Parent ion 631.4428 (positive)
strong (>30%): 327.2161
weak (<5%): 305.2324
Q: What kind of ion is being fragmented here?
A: [2M+Na]+
Q: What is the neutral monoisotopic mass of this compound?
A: 304.2263
Q: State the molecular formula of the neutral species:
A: C17H28N4O
Q: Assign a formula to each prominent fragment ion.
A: 327.2161 C17H28N4NaO+
Q: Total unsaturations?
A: 6
Q: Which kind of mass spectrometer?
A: Bruker timsTOF Pro 2
Q: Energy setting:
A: 40 eV
Q: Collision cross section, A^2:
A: 249.7
